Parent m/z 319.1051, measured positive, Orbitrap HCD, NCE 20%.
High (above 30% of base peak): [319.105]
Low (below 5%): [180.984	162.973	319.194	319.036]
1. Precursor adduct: [M+H]+
2. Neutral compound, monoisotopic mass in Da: 318.0980
3. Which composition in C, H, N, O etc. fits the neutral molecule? C17H13F3N2O
